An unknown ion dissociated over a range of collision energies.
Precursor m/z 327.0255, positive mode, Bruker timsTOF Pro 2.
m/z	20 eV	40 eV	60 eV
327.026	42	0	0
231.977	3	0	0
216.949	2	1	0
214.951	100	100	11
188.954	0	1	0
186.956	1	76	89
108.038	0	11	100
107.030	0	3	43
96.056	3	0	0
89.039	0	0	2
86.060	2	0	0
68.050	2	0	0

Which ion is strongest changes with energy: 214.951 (C8H5BrFO+) at the low end, 108.038 (C7H5F+) at the high end.
Q: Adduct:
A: [M+H]+
Q: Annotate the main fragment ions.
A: 214.951 C8H5BrFO+, 186.956 C7H5BrF+, 108.038 C7H5F+, 107.030 C7H4F+
Q: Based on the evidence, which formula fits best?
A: C12H12BrFN4O
Q: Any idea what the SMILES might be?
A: Cc1c(Br)cc(F)cc1C(=O)NCc1cn(C)nn1
